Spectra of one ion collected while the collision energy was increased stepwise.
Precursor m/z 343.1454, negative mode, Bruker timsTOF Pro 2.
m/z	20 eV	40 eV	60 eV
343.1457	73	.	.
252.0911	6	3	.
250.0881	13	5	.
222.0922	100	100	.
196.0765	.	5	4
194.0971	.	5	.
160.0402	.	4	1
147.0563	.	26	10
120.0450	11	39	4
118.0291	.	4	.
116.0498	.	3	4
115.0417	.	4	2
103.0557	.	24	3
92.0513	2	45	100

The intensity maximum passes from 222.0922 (C15H12NO-) at low energy to 92.0513 (C6H6N-) at high energy.
How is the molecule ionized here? [M-H]-. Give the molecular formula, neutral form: C22H20N2O2. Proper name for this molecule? N,3-diphenyl-2-(phenylformamido)propanamide. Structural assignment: O=C(NC(Cc1ccccc1)C(=O)Nc1ccccc1)c1ccccc1.
